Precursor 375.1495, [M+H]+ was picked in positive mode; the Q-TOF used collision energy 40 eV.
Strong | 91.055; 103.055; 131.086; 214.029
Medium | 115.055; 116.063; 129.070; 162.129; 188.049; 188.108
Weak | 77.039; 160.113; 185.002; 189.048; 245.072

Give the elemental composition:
C18H22N4O3S
Proposed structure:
CNS(=O)(=O)c1ccc(NC(=O)N(C)CC2(c3ccccc3)CC2)nc1
